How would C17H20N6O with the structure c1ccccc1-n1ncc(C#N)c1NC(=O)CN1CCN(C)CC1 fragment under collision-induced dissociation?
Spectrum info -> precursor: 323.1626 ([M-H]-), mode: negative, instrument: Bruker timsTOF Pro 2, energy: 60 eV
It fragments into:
M/Z: 65.015 90.010 117.046 133.016 181.052 183.067 209.048
I(rel): 3 100 3 41 26 3 60
